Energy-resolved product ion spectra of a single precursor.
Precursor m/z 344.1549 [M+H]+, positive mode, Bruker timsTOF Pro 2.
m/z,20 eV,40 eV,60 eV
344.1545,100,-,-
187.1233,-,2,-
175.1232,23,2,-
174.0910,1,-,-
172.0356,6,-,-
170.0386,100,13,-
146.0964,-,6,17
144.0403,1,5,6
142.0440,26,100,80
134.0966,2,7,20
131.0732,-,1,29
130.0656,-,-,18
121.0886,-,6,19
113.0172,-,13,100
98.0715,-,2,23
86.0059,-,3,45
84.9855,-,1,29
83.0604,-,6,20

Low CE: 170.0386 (C6H8N3OS+) most intense. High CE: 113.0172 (C4H5N2S+) most intense.
1. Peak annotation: 175.1232 C11H15N2+; 170.0386 C6H8N3OS+; 146.0964 C10H12N+; 142.0440 C5H8N3S+; 134.0966 C9H12N+; 131.0732 C9H9N+; 130.0656 C9H8N+; 121.0886 C8H11N+
2. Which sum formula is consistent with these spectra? C17H21N5OS
3. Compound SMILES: CCc1nnc(SCC(=O)N(CCC#N)c2ccc(C)c(C)c2)[nH]1
4. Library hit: N-(2-cyanoethyl)-N-(3,4-dimethylphenyl)-2-[(5-ethyl-4H-1,2,4-triazol-3-yl)sulfanyl]acetamide
